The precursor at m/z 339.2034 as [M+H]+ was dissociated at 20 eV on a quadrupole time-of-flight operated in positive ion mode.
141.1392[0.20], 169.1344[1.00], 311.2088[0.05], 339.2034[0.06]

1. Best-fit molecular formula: C16H26N4O4
2. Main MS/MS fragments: 311.2088 C15H27N4O3+; 169.1344 C9H17N2O+; 141.1392 C8H17N2+
3. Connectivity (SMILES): CCN1CCN(Cc2nnc(C3(OC)CCOC3)o2)C(C)(C)C1=O
4. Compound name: 1-ethyl-4-{[5-(3-methoxyoxolan-3-yl)-1,3,4-oxadiazol-2-yl]methyl}-3,3-dimethylpiperazin-2-one
